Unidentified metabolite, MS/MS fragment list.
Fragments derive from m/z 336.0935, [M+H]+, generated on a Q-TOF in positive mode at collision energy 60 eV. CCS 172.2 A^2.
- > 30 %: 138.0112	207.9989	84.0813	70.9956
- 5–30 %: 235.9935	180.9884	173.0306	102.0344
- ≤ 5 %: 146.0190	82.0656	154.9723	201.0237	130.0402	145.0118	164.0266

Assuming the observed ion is [M+H]+, M is 336.0935 - 1.0073 = 335.0862 Da.
Accurate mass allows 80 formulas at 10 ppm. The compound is C16H18ClN3OS (+0.9 ppm, 9 rings plus double bonds).
Diagnostic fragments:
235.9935 C11H7ClNOS+, loss of C5H12N2
207.9989 C10H7ClNS+, loss of C6H12N2O
173.0306 C10H7NS+, loss of C6H12ClN2O
84.0813 C5H10N+, loss of C11H9ClN2OS
82.0656 C5H8N+, loss of C11H11ClN2OS
Fragmentation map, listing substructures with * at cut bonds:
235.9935 *C(=O)Cc1csc(-c2ccccc2Cl)n1
207.9989 *Cc1csc(-c2ccccc2Cl)n1
173.0306 *Cc1csc(-c2ccccc2*)n1
82.0656 *CC1CCCN1*
Assigned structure NCC1CCCN1C(=O)Cc1csc(-c2ccccc2Cl)n1; molecular formula C16H18ClN3OS.
